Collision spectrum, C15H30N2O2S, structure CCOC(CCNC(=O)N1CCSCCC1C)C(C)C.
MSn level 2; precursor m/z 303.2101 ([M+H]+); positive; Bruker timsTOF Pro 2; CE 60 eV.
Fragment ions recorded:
70.029 [0.122] 76.022 [0.458] 81.070 [0.064] 85.011 [0.077] 87.027 [0.422] 88.022 [0.120] 90.038 [0.098] 104.017 [1.000] 115.059 [0.291] 116.017 [0.157] 132.085 [0.258]
